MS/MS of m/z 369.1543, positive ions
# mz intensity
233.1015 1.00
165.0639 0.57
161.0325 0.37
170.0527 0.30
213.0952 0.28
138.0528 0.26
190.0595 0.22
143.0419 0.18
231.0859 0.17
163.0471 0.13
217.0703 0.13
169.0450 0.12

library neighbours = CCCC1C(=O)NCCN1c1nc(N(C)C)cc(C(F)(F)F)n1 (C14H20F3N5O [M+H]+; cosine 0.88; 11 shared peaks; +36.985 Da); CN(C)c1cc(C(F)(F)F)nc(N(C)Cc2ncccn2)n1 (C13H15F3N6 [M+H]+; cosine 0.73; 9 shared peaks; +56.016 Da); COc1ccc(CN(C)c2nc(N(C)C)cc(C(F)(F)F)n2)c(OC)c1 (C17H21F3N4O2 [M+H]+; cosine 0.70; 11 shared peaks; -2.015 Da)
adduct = [M+H]+
neutral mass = 368.1460
formula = C17H19F3N4O2
fragments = 233.1015 C9H12F3N4+; 231.0859 C9H10F3N4+; 217.0703 C8H8F3N4+; 213.0952 C9H11F2N4+; 190.0595 C7H7F3N3+; 170.0527 C7H6F2N3+; 161.0325 C6H4F3N2+
groups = methoxy; benzene ring; pyrimidine; trifluoromethyl
name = 2-(8-methoxy-2,3,4,5-tetrahydro-1,4-benzoxazepin-4-yl)-N,N-dimethyl-6-(trifluoromethyl)pyrimidin-4-amine
smiles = COc1ccc2c(c1)OCCN(c1nc(N(C)C)cc(C(F)(F)F)n1)C2
instrument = Bruker timsTOF Pro 2
collision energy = 60 eV
ccs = 180.3
